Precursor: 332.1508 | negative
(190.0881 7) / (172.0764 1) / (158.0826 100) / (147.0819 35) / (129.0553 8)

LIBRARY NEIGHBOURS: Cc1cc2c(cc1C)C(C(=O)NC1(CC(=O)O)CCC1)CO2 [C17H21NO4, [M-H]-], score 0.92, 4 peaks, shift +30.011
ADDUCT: [M-H]-
FORMULA: C18H23NO5
PRECURSOR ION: C18H22NO5-
SMILES: Cc1cc2c(cc1C)C(C(=O)NCC1(C(=O)O)CCOCC1)CO2
INSTRUMENT: Bruker timsTOF Pro 2
COLLISION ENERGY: 40 eV
CCS: 181.9
